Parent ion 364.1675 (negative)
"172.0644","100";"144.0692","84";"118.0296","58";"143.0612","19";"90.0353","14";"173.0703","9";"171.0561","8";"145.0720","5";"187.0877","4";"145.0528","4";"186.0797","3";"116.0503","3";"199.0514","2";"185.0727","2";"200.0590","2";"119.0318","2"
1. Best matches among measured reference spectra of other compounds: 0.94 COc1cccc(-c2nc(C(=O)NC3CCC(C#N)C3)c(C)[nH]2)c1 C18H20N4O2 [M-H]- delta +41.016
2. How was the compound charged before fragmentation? [M-H]-
3. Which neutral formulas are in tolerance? C15H29Cl2N5O (-0.4 ppm), C21H23N3O3 (+2.3 ppm), C17H27F3NO2P (+4.5 ppm), C15H28ClN3O5 (+8.3 ppm); 53 CHNOPSFCl formulas within 10 ppm
4. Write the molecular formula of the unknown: C21H23N3O3
5. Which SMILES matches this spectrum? COc1cccc(-c2nc(C(=O)OCCCc3cccc(C)n3)c(C)[nH]2)c1
6. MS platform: Bruker timsTOF Pro 2
7. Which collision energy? 60 eV
8. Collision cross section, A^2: 195.9
